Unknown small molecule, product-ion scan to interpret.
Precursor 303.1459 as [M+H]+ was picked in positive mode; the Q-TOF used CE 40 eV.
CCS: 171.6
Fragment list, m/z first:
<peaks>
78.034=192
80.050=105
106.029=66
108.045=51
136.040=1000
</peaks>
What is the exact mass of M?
302.1379
Can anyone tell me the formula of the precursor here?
C15H19N4O3+
Which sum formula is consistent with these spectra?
C15H18N4O3
Note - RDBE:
9
Anyone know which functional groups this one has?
amide; methoxy; pyridine; piperidine
Q: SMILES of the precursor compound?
C1CC(c2nc(C)no2)CCN1C(=O)c1cccnc1OC
